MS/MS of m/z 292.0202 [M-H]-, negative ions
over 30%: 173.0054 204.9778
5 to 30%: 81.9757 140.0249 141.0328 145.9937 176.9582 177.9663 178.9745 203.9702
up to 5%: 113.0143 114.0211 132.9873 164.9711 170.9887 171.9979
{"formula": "C12H11N3O2S2", "fragments": "203.9702 C8H2N3S2-", "smiles": "COC(C)C(=O)Nc1nc2ccc3scnc3c2s1", "instrument": "Bruker timsTOF Pro 2", "collision_energy": "60 eV", "ccs": "166.0"}
